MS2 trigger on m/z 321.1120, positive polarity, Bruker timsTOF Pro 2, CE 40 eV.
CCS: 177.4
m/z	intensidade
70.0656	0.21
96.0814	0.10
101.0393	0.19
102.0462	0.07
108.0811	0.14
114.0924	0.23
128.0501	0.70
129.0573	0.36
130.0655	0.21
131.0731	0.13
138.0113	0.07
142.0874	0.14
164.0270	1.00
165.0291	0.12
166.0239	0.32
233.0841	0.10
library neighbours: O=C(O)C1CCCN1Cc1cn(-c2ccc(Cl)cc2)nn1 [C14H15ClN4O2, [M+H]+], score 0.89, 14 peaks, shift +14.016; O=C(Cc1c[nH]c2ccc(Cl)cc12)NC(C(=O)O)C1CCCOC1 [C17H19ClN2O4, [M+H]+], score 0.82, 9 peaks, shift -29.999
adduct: [M+H]+
formula: C15H17ClN4O2
smiles: COC(=O)C1CCCN1Cc1cn(-c2ccc(Cl)cc2)nn1
